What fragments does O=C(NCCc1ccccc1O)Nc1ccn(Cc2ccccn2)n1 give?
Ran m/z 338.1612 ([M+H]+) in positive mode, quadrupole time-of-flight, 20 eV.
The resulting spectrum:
201.0780 100 C10H9N4O+
338.1616 38 C18H20N5O2+
138.0919 13 C8H12NO+
175.0986 12 C9H11N4+
121.0652 12 C8H9O+
218.1040 3 C10H12N5O+
CCS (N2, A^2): 179.7
